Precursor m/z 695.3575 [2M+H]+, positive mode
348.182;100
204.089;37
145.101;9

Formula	C20H21N5O
Fragments	348.182 C20H22N5O+; 204.089 C9H10N5O+; 145.101 C11H13+
Smiles	O=C(NC(c1ccccc1)C1CCC1)c1cn(Cc2cccnc2)nn1
Name	N-[cyclobutyl(phenyl)methyl]-1-[(pyridin-3-yl)methyl]-1H-1,2,3-triazole-4-carboxamide
Instrument	Bruker timsTOF Pro 2
Collision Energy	20 eV
Ccs	256.4
